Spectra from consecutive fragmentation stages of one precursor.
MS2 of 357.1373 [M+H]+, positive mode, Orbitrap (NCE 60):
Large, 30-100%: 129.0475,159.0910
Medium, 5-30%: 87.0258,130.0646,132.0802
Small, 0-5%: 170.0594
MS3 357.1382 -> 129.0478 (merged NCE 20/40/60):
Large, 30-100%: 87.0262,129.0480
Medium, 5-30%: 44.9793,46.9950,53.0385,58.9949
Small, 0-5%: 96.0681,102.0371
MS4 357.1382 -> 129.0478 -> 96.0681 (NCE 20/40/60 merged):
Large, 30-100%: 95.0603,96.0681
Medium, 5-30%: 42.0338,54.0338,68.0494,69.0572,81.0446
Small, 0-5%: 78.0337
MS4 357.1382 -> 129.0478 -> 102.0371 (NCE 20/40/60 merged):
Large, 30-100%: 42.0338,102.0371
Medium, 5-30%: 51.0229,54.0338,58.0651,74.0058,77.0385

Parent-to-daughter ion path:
C18H21N4O2S+ -(C13H12N2O2)-> C5H9N2S+ -(HS)-> C5H8N2+
C18H21N4O2S+ -(C13H12N2O2)-> C5H9N2S+ -(CHN)-> C4H8NS+
formula: C18H20N4O2S
smiles: CC(=O)NC(Cc1c[nH]c2ccccc12)C(=O)Nc1nc(C)c(C)s1
